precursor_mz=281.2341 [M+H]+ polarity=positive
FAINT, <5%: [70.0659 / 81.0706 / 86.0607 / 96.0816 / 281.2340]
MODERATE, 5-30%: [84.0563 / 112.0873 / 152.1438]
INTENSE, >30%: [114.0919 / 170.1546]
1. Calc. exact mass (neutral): 280.2263
2. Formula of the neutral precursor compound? C15H28N4O
3. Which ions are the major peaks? 170.1546 C10H20NO+; 114.0919 C6H12NO+; 112.0873 C5H10N3+
4. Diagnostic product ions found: 70.0659 = pyrrolinium (proline/pyrrolidine immonium)
5. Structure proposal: CCn1c(C)nnc1CN1CCCC1(CO)CC(C)C
6. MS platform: Bruker timsTOF Pro 2
7. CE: 20/40/60 eV combined
8. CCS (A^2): 169.9
